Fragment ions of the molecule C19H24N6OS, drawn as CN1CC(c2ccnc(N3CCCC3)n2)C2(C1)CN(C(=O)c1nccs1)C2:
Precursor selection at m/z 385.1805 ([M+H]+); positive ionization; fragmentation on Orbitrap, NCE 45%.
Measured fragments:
**+++ (>30%)** 200.118	243.124	257.139	300.182
**++ (5-30%)** 214.134
